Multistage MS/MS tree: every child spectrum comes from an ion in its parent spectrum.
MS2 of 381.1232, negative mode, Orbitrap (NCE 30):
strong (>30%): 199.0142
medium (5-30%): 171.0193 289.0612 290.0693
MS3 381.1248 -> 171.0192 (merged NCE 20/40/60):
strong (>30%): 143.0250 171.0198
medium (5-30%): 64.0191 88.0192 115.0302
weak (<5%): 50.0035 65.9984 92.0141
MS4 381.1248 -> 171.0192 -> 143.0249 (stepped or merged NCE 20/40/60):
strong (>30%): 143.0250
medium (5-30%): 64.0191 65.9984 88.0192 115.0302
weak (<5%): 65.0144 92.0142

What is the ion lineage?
C24H17N2O3- -(C15H14O)-> C9H3N2O2- -(CO)-> C8H3N2O-
Note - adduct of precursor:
[M-H]-
Formula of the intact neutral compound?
C24H18N2O3
Identify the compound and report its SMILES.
c1cccc(COc2cc3c(=O)c(C#N)c[nH]c3cc2OCc2ccccc2)c1
